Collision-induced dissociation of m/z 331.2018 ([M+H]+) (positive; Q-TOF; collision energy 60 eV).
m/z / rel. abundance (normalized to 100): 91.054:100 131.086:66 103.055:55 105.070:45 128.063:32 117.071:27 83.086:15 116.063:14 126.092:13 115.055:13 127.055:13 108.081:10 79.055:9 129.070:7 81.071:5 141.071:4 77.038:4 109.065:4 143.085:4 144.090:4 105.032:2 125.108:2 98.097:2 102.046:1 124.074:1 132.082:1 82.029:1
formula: C19H26N2O3
smiles: NC(=O)C1CCC(NC(=O)C2(c3ccccc3)CCOCC2)CC1
